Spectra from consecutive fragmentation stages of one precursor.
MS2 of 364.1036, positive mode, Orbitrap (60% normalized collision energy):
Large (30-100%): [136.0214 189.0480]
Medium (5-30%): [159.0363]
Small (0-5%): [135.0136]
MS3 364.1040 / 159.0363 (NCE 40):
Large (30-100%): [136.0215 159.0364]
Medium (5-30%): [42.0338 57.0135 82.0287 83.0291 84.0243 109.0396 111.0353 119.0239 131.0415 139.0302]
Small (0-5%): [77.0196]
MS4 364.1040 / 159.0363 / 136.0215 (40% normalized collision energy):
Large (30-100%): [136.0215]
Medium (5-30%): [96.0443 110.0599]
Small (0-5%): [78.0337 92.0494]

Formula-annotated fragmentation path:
C16H16F2N5OS+, minus C10H11N3S gives C6H5F2N2O+
{"adduct": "[M+H]+", "formula": "C16H15F2N5OS", "smiles": "Cn1ncc(C(=O)NCCc2nc(-c3ccccn3)cs2)c1C(F)F"}
